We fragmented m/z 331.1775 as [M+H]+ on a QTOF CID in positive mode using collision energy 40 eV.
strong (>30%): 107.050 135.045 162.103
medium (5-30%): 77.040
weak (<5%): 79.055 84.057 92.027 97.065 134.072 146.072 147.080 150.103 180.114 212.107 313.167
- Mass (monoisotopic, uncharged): 330.1692
- Predicted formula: C17H22N4O3
- To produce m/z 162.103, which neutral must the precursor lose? C8H11NO3
- What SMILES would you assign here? COc1cccc(C(=O)NCC2CC(c3nncn3C)CC2O)c1
- What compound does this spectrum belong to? N-{[(1R,2R,4S)-2-hydroxy-4-(4-methyl-4H-1,2,4-triazol-3-yl)cyclopentyl]methyl}-3-methoxybenzamide
